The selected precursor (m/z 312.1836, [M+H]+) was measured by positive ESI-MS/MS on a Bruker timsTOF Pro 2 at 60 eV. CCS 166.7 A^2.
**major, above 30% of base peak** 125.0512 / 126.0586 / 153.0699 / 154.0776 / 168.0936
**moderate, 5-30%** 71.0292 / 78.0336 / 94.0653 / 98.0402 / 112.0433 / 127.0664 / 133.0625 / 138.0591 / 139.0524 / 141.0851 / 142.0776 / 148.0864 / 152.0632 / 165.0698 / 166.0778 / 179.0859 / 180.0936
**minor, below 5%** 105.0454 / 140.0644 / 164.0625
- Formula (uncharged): C14H22FN5O2
- Please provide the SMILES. CCc1ncnc(N2CCOC(CN(C)CC(N)=O)C2)c1F
